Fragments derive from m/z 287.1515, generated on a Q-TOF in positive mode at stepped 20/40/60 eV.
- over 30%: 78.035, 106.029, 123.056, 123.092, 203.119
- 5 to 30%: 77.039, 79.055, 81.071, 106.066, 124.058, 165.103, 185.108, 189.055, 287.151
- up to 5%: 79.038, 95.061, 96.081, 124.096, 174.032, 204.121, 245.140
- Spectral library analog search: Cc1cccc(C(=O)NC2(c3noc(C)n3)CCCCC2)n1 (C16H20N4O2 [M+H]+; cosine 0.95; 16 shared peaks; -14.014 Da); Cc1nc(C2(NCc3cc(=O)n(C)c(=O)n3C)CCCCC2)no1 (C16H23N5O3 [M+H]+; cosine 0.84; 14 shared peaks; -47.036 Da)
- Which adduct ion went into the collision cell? [M+H]+
- Possible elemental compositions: C9H24Cl2N6 (+1.0 ppm), C15H18N4O2 (+4.4 ppm), C11H24ClFN2O3 (-6.0 ppm), C10H18F4N4O (+8.9 ppm), C12H19F5N2 (-9.1 ppm); 24 CHNOPSFCl formulas within 10 ppm
- Elemental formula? C15H18N4O2
- SMILES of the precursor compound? Cc1nc(C2(NC(=O)c3ccccn3)CCCCC2)no1
